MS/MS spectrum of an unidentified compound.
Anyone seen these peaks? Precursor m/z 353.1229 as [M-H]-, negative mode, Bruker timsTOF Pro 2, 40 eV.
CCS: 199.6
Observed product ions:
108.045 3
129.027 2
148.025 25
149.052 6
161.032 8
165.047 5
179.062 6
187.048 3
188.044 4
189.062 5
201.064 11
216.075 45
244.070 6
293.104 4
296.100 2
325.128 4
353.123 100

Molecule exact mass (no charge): 354.1304. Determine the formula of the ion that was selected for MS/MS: C16H16F3N4O2-. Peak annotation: 216.075 C9H9F3N3-; 201.064 C9H8F3N2-; 148.025 C5H3F3N2-. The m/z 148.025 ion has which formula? C5H3F3N2-. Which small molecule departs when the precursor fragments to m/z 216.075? C7H7NO2. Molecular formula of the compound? C16H17F3N4O2. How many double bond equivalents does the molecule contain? 9. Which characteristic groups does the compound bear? amide; pyridine; piperidine; imidazole; trifluoromethyl. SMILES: Cn1ccc(C(=O)N2CCCC(c3ncc(C(F)(F)F)[nH]3)C2)cc1=O.
